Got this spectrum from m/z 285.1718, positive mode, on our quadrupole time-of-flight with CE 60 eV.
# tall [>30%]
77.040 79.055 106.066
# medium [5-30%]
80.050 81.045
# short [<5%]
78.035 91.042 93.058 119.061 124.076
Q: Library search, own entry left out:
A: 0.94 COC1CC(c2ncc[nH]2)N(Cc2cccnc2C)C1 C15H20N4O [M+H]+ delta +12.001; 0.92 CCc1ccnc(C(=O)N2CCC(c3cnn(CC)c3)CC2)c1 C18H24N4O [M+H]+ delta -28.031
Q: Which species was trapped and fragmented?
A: [M+H]+
Q: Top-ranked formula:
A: C16H20N4O
Q: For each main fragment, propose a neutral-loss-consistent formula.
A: 106.066 C7H8N+; 93.058 C6H7N+; 81.045 C4H5N2+; 80.050 C5H6N+; 77.040 C6H5+
Q: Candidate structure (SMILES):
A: Cc1cnc(C(=O)N2CCCCC2c2cn[nH]c2)c(C)c1
